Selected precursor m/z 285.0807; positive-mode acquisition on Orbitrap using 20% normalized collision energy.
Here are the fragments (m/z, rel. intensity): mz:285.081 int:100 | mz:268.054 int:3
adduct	[M+H]+
candidate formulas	C14H12N4OS (+0.9 ppm), C9H15F2N2O4P (-1.1 ppm), C12H17N2O2PS (-5.0 ppm); 18 CHNOPSFCl formulas within 5 ppm
formula	C14H12N4OS
fragments	268.054 C14H10N3OS+
class	Benzodiazines
name	Nolatrexed
smiles	Cc1ccc2[nH]c(N)nc(=O)c2c1Sc1ccncc1
